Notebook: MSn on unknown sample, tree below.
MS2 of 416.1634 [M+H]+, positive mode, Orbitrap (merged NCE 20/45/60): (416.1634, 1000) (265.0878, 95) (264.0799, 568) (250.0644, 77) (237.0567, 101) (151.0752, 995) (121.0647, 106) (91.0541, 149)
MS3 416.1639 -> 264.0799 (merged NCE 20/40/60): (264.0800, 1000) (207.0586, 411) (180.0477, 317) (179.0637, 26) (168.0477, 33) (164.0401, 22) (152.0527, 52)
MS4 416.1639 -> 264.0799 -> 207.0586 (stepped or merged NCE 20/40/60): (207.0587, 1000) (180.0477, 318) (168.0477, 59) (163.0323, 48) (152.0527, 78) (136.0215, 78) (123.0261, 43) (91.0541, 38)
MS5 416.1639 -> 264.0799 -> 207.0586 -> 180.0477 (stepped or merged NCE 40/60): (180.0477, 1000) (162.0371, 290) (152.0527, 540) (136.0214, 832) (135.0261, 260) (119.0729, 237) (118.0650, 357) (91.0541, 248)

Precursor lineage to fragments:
C21H26N3O4S+ -(C9H12O2)-> C12H14N3O2S+ -(C2H3NO)-> C10H11N2OS+ -(CHN)-> C9H10NOS+
formula: C21H25N3O4S
smiles: c1c(CSc2c(CCC)cnc3c2c(=O)n(C)c(=O)n3C)cc(OC)cc1OC
